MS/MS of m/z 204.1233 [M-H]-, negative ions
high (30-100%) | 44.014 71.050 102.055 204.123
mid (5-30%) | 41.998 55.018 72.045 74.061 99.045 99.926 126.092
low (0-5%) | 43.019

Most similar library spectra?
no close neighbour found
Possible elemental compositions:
C10H20FNS (+2.6 ppm), C9H19NO4 (-4.1 ppm)
State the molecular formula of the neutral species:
C9H19NO4
Which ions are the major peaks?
102.055 C4H8NO2-; 99.045 C5H7O2-; 74.061 C3H8NO-; 72.045 C3H6NO-; 71.050 C4H7O-; 55.018 C3H3O-; 44.014 CH2NO-; 41.998 CNO-
Degrees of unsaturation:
1
To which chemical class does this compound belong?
Fatty amides
In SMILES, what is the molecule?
CC(C)(CO)C(O)C(=O)NCCCO
Instrument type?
Orbitrap ID-X, MSn scans merged into one pseudo-MS2
Collision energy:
stepped or merged NCE 20/30/40/60
